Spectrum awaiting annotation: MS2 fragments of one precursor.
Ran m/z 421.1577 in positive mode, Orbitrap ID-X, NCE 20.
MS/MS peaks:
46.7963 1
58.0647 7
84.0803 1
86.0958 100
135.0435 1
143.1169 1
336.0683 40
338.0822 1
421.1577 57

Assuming [M+H]+, what neutral mass results? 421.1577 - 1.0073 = 420.1504 Da.
Mass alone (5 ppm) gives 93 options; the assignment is C24H24N2O3S, error -0.8 ppm, RDBE 14.
Annotated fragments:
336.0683 C19H14NO3S+, loss of piperidine (C5H11N)
86.0958 C5H12N+, loss of C19H13NO3S
58.0647 C3H8N+, loss of C21H17NO3S
Fragment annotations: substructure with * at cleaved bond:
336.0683 *Cc1c(O)c(CC)cc2c(=O)c(-c3nc4ccccc4s3)coc12
86.0958 *N1CCCCC1
On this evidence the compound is SZL P1-41 (C24H24N2O3S), SMILES CCc1cc2c(=O)c(-c3nc4ccccc4s3)coc2c(CN2CCCCC2)c1O.
